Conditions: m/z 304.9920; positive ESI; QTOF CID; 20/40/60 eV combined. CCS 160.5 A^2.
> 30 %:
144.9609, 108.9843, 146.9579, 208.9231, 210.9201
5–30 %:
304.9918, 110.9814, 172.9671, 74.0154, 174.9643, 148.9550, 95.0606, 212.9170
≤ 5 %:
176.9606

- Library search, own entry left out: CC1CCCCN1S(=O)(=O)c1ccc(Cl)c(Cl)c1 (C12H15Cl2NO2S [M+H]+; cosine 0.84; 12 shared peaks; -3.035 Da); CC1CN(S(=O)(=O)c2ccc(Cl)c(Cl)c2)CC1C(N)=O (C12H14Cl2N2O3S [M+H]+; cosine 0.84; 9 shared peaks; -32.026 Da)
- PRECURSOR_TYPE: [M+H]+
- What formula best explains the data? C11H10Cl2N2O2S
- Major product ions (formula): 208.9231 C6H3Cl2O2S+; 144.9609 C6H3Cl2+; 108.9843 C6H2Cl+; 95.0606 C5H7N2+; 74.0154 C6H2+
- SMILES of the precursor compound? Cc1cc(C)n(S(=O)(=O)c2ccc(Cl)c(Cl)c2)n1
